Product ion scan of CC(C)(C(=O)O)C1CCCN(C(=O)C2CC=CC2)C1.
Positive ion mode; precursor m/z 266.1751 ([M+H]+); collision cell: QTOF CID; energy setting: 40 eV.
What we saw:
ABUNDANT (>30%)	67.055 [C5H7+] 126.128 [C8H16N+] 154.123 [C9H16NO+]
LESS ABUNDANT (5-30%)	65.039 [C5H5+] 84.081 [C5H10N+] 109.101 [C8H13+] 137.097 [C9H13O+] 172.134 [C9H18NO2+]
